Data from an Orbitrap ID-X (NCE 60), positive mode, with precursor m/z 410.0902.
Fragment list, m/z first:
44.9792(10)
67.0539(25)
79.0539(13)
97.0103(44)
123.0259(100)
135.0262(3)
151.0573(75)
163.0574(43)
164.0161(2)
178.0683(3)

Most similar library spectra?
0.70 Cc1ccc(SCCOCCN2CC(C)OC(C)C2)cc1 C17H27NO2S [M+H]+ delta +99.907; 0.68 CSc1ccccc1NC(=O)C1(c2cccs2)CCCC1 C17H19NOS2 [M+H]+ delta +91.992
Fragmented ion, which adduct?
[M+H]+
Neutral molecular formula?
C19H23NO3S3
Which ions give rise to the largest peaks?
178.0683 C10H12NS+; 163.0574 C10H11S+; 151.0573 C9H11S+; 123.0259 C7H7S+; 97.0103 C5H5S+; 79.0539 C6H7+; 67.0539 C5H7+; 44.9792 CHS+
SMILES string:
O=C(N1CCC(c2cccs2)S(=O)(=O)CC1)C1(c2cccs2)CCCC1
